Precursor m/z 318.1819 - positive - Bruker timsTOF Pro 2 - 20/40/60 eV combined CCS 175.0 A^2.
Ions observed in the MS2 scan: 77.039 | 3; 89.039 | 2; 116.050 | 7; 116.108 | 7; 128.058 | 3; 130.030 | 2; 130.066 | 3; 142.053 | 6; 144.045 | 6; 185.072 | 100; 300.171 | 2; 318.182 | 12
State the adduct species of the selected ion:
[M+H]+
What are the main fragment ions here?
185.072 C11H9N2O+, 142.053 C9H6N2+, 116.108 C6H14NO+
Proposed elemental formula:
C17H23N3O3
Functional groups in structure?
amide; alcohol; benzene ring; pyrazole
Give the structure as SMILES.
CN(CC(C)(CO)CO)C(=O)c1cn(C)nc1-c1ccccc1
